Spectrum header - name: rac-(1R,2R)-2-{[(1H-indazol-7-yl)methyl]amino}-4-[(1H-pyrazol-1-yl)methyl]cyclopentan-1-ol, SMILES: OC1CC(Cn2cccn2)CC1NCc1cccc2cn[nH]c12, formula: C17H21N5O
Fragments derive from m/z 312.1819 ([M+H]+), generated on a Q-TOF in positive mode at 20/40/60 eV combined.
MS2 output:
77.040:6 103.055:2 104.050:3 131.061:100 312.183:10
Ion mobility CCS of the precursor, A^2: 172.3
